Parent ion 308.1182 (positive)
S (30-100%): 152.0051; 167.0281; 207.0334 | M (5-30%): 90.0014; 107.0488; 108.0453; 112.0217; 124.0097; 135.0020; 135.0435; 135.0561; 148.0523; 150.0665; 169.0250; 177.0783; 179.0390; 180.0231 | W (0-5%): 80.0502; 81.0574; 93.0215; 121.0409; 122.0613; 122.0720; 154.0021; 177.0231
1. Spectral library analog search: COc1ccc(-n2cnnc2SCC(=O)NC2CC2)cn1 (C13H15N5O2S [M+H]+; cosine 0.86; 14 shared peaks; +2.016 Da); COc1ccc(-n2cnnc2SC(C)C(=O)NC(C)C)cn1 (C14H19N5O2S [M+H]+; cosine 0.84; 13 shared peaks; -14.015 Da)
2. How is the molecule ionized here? [M+H]+
3. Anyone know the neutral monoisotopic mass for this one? 307.1103
4. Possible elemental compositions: C13H17N5O2S (+2.0 ppm), C8H12F3N9O (-2.5 ppm), C7H19F2N5O4S (-5.4 ppm); 41 CHNOPSFCl formulas within 10 ppm
5. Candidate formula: C13H17N5O2S
6. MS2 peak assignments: 207.0334 C8H7N4OS+, 179.0390 C7H7N4S+, 112.0217 C5H6NS+, 108.0453 C6H6NO+, 90.0014 C2H4NOS+
7. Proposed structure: COc1ccc(-n2cnnc2SCC(=O)NC(C)C)cn1
8. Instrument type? Bruker timsTOF Pro 2
9. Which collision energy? 60 eV
10. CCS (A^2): 174.6
